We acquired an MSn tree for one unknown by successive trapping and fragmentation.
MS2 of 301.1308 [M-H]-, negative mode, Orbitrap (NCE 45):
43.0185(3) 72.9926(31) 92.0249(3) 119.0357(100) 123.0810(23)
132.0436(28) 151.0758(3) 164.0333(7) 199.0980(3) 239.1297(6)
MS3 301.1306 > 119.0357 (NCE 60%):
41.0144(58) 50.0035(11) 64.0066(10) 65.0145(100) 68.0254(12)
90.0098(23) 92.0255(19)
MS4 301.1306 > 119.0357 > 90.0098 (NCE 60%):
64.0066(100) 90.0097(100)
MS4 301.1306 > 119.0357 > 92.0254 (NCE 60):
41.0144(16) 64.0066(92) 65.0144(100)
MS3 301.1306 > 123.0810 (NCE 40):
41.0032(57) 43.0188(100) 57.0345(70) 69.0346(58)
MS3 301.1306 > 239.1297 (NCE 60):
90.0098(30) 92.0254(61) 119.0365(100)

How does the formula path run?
C15H17N4O3- -(C10H14O3)-> C5H3N4- -(CH3N)-> C4N3-
C15H17N4O3- -(C10H14O3)-> C5H3N4- -(CHN)-> C4H2N3-
C15H17N4O3- -(C7H6N4O2)-> C8H11O-
C15H17N4O3- -(CH2O3)-> C14H15N4-
formula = C15H18N4O3
name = (2R,5S)-5-[1-(5-cyanopyrimidin-4-yl)piperidin-4-yl]oxolane-2-carboxylic acid
smiles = N#Cc1cncnc1N1CCC(C2CCC(C(=O)O)O2)CC1
